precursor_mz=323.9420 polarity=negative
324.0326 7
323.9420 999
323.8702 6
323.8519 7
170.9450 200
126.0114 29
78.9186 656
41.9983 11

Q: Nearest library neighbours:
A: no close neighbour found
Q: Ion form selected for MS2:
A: [M-H]-
Q: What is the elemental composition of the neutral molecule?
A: C13H9BrClNO2
Q: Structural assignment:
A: Clc1ccc(NC(=O)c2cc(Br)ccc2O)cc1
Q: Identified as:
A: 5-Bromo-4'-chlorosalicylanilide
Q: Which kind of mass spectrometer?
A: Orbitrap ID-X
Q: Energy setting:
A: stepped or merged NCE 20/45/60
